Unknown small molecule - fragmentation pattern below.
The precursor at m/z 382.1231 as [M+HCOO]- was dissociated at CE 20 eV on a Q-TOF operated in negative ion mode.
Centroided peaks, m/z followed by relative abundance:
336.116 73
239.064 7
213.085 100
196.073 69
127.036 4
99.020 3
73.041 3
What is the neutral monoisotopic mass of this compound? 337.1238. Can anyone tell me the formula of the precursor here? C17H18F2N3O5-. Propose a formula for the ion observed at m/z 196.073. C8H10N3O3-. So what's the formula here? C16H17F2N3O3. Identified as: N-[2-(3,5-difluorophenyl)ethyl]-2-({[(furan-2-yl)methyl]carbamoyl}amino)acetamide. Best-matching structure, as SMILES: O=C(CNC(=O)NCc1ccco1)NCCc1cc(F)cc(F)c1.
